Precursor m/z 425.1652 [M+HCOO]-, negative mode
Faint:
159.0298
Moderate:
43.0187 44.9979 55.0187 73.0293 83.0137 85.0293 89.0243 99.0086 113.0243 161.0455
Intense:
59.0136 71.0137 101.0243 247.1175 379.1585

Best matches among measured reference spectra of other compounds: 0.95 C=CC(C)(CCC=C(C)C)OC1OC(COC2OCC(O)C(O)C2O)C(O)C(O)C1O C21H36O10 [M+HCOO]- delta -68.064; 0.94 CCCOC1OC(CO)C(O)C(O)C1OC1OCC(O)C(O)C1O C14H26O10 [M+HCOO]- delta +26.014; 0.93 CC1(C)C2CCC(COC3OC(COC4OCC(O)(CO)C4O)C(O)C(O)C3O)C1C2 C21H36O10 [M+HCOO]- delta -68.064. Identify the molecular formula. C16H28O10. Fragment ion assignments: 247.1175 C11H19O6-, 113.0243 C5H5O3-, 101.0243 C4H5O3-, 71.0137 C3H3O2-, 59.0136 C2H3O2-. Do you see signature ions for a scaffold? 113.0243 = hexuronic-acid or hexose ring fragment; 59.0136 = acetate or sugar cross-ring ion. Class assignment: Carbohydrates and carbohydrate conjugates. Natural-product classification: Terpenoids / Monoterpenoids. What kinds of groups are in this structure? alcohol; glycoside. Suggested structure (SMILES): C=CC(C)(C)OC1OC(COC2OCC(O)(CO)C2O)C(O)C(O)C1O. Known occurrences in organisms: Glehnia littoralis. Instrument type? Orbitrap ID-X, MSn scans merged into one pseudo-MS2. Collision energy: NCE 15/20/40/60 merged.
